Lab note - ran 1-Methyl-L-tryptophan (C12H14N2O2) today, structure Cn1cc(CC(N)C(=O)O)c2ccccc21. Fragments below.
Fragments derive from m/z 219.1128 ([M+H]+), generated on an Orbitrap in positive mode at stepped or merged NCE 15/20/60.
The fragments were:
High: 202.087
Mid: 91.054 115.054 117.057 132.081 143.073 144.081 156.081 157.089 158.097 160.076
